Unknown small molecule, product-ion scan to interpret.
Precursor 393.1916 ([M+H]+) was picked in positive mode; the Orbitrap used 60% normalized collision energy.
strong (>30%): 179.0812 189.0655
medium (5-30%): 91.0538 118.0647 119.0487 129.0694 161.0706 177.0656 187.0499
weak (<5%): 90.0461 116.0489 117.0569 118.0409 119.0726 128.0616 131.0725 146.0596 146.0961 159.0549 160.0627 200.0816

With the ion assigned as [M+H]+, the free molecule has mass 393.1916 - 1.0073 = 392.1843.
5 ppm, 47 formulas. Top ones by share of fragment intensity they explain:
C17H25ClN8O +0.9 ppm, 100%
C16H25N8O2P +1.3 ppm, 100%
C22H24N4O3 -1.3 ppm, 100%
C15H21FN10O2 +2.6 ppm, 100%
Equal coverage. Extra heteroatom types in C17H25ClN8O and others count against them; C22H24N4O3 stands (-1.3 ppm, RDBE 13).
Fragments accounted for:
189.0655 C10H9N2O2+, loss of C12H16N2O
187.0499 C10H7N2O2+, loss of C12H18N2O
161.0706 C9H9N2O+, loss of C13H16N2O2
118.0647 C8H8N+, loss of C14H17N3O3
91.0538 C7H7+, loss of C15H18N4O3; benzyl/tropylium
Fragment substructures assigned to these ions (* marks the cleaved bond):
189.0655 *C(=O)c1cccc(N2CCNC2=O)c1
187.0499 *C(=O)c1cccc(N2CCNC2=O)c1
161.0706 *c1cccc(N2CCNC2=O)c1
118.0647 *c1ccc(CN(*)C)cc1
Best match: CN(Cc1ccc(C(=O)NC2CC2)cc1)C(=O)c1cccc(N2CCNC2=O)c1 [C22H24N4O3]
